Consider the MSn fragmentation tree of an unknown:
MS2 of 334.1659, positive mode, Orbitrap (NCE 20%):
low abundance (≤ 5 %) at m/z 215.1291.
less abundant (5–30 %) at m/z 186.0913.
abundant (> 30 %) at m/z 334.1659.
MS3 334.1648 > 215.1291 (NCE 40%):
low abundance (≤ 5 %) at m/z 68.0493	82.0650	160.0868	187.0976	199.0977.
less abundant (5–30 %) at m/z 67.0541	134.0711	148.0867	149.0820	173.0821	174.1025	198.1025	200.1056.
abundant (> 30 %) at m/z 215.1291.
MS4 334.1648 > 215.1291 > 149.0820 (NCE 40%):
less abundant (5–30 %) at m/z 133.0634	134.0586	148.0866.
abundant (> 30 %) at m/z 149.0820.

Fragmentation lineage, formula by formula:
C19H20N5O+ -(C7H5NO)-> C12H15N4+ -(C5H6)-> C7H9N4+
ADDUCT	[M+H]+
FORMULA	C19H19N5O
SMILES	Cn1c(N2CCCC(c3nc4ccccc4o3)C2)nc2cccnc21
